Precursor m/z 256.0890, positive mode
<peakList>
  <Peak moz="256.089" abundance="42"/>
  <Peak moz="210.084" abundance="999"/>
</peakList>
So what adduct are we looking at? [M+H]+. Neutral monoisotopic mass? 255.0819. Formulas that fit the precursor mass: C11H11F2N3O2 (-0.8 ppm), C6H12ClF2N7 (+2.5 ppm), C12H15FNO2P (-2.8 ppm), C14H10FN3O (+3.7 ppm); 9 CHNOPSFCl formulas within 5 ppm. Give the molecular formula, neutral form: C11H11F2N3O2. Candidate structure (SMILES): C(F)(F)c1cc(C)nc2c1c(C)nn2CC(=O)O. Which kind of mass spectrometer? Orbitrap ID-X. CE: NCE 30.
